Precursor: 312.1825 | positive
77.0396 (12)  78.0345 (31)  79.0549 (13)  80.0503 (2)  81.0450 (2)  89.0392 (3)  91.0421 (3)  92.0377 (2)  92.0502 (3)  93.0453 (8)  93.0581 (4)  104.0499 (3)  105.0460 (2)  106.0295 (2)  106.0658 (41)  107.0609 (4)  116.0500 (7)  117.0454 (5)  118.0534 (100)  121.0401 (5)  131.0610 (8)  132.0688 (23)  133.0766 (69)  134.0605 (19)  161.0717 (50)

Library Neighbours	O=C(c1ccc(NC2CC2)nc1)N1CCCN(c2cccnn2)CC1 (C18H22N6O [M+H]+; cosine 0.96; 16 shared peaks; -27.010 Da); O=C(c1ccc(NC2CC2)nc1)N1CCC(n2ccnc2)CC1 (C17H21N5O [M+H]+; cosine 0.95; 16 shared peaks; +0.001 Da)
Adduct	[M+H]+
Candidate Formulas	C17H21N5O (+2.0 ppm), C16H25NO5 (+6.3 ppm), C14H27F2NO2S (+7.0 ppm), C14H31ClNO2P (-9.2 ppm); 21 CHNOPSFCl formulas within 10 ppm
Formula	C17H21N5O
Smiles	O=C(c1ccc(NC2CC2)nc1)N1CCCC(c2ccn[nH]2)C1
Instrument	Bruker timsTOF Pro 2
Collision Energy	60 eV
Ccs	175.7
